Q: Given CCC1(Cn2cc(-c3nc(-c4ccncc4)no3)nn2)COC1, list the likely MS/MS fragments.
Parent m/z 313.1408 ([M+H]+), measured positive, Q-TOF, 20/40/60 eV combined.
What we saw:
| m/z | rel. int. |
|---|---|
| 78.034 | 2 |
| 79.042 | 15 |
| 80.050 | 5 |
| 105.045 | 60 |
| 107.061 | 17 |
| 120.057 | 3 |
| 121.040 | 42 |
| 132.056 | 6 |
| 142.041 | 2 |
| 159.067 | 23 |
| 186.054 | 27 |
| 187.061 | 16 |
| 201.077 | 4 |
| 255.124 | 6 |
| 285.135 | 4 |
| 313.141 | 100 |
CCS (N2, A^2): 187.2
